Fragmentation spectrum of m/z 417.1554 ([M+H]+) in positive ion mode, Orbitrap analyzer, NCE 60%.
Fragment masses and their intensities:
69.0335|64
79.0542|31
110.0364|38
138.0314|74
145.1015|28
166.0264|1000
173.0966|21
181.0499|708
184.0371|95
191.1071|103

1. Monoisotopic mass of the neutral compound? 416.1471
2. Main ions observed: 191.1071 C12H15O2+, 184.0371 C8H8O5+, 181.0499 C9H9O4+, 166.0264 C8H6O4+, 138.0314 C7H6O3+, 110.0364 C6H6O2+, 79.0542 C6H7+, 69.0335 C4H5O+
3. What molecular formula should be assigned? C22H24O8
4. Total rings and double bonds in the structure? 11
5. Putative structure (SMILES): C1C2=C(COC(C=CC)=C2)C(=O)C(C)(O)C1OC(=O)c1c(O)cc(OC)c(O)c1C
